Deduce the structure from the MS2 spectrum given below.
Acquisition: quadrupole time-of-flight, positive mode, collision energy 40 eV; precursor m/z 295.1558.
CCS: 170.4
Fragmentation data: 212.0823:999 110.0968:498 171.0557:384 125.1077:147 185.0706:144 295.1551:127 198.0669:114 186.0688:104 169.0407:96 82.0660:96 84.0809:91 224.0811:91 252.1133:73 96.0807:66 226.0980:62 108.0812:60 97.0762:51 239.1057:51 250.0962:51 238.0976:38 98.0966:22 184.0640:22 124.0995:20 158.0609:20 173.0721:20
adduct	[M+H]+
neutral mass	294.1481
precursor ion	C17H19N4O+
fragments	212.0823 C12H10N3O+; 198.0669 C11H8N3O+; 171.0557 C10H7N2O+; 169.0407 C10H5N2O+; 125.1077 C7H13N2+; 110.0968 C7H12N+; 84.0809 C5H10N+; 82.0660 C5H8N+
formula	C17H18N4O
rdbe	11
groups	tertiary amine, aniline nitrogen, benzene ring, piperazine, pyrrolidine, furan, pyrimidine
smiles	c1ccc2c(c1)oc1c(N3CCN4CCCC4C3)ncnc12
